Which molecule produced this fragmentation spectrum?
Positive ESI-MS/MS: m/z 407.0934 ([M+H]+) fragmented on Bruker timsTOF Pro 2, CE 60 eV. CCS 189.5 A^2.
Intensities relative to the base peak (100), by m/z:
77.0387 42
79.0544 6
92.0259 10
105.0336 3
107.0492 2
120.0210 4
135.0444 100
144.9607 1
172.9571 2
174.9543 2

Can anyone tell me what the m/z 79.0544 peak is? C6H7+
Loss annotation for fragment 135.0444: C12H14Cl2N2O
What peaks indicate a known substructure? 135.0444 = methylenedioxybenzyl or methoxybenzoyl, 105.0336 = benzoyl, 77.0387 = phenyl
Formula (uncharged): C20H20Cl2N2O3
Number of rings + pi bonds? 11
Structure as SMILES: O(C)c1ccccc1C(=O)N1CCCN(C(=O)c2ccc(Cl)cc2Cl)CC1
Library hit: 1-(2,4-dichlorobenzoyl)-4-(2-methoxybenzoyl)-1,4-diazepane
